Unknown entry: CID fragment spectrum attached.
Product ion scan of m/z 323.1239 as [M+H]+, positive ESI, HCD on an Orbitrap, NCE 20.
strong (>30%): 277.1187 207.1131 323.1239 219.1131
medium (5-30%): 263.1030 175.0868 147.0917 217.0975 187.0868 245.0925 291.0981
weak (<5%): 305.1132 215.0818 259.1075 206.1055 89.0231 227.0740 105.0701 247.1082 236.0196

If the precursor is [M+H]+, then M = 323.1239 - 1.0073 = 322.1166 Da.
The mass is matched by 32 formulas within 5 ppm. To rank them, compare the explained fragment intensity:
C15H18N2O6 +0.4 ppm, 100%
C13H20F2N2O3S +1.1 ppm, 71%
C9H19N6O5P +3.6 ppm, 67%
C7H21F2N6O2PS +4.3 ppm, 65%
Most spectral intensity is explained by C15H18N2O6; it sits at +0.4 ppm with RDBE 8.
Diagnostic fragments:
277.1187 C14H17N2O4+, loss of formic acid (or H2O + CO) (CH2O2)
263.1030 C13H15N2O4+, loss of acetic acid (C2H4O2)
219.1131 C12H15N2O2+, loss of C3H4O4
207.1131 C11H15N2O2+, loss of C4H4O4
175.0868 C10H11N2O+, loss of C5H8O5
Solution: (2-{[1-(methoxycarbonyl)-1,2,3,4-tetrahydroquinolin-6-yl]amino}-2-oxoethoxy)acetic acid (C15H18N2O6), SMILES COC(=O)N1CCCc2cc(NC(=O)COCC(=O)O)ccc21.
